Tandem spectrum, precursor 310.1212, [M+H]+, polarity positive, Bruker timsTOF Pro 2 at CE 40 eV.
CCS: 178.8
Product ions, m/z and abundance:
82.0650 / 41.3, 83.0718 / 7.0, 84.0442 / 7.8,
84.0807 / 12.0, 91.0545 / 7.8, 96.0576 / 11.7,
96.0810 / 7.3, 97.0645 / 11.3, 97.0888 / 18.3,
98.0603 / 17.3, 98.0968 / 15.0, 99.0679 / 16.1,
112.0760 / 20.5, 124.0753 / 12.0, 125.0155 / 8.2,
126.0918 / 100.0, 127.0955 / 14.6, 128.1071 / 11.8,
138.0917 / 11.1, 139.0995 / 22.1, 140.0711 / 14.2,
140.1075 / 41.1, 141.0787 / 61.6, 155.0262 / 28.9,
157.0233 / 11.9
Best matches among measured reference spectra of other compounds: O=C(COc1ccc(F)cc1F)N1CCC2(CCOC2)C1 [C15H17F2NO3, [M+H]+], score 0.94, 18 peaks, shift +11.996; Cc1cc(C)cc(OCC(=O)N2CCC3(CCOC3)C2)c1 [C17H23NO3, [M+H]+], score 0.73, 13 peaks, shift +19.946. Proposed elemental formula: C16H20ClNO3. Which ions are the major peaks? 155.0262 C8H8ClO+, 141.0787 C7H11NO2+, 140.1075 C8H14NO+, 139.0995 C8H13NO+, 126.0918 C7H12NO+, 112.0760 C6H10NO+, 97.0888 C6H11N+, 82.0650 C5H8N+. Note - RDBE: 7. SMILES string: Cc1cc(Cl)ccc1OCC(=O)N1CCC2(CCOC2)C1.
